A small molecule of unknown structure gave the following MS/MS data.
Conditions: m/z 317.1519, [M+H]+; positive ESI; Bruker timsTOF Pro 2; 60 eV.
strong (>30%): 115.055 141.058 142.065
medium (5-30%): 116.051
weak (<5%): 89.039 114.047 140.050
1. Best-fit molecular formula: C18H16N6
2. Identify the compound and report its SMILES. n1(C2CC2)cnc2c(NCc3cccc4cccnc34)ncnc21
